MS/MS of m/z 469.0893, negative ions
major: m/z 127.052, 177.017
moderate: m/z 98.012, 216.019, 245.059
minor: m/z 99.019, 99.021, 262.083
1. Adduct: [M+HCOO]-
2. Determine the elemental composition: C19H21FN2O4S2
3. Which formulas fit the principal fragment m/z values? 245.059 C9H13N2O4S-, 127.052 C5H7N2O2-
4. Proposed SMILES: CCN(CC(=O)NC1CCS(=O)(=O)C1)C(=O)c1ccc(-c2ccc(F)cc2)s1
5. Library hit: N-(1,1-dioxo-1lambda6-thiolan-3-yl)-2-{N-ethyl-1-[5-(4-fluorophenyl)thiophen-2-yl]formamido}acetamide
6. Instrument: Bruker timsTOF Pro 2
7. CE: 40 eV
8. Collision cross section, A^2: 208.9
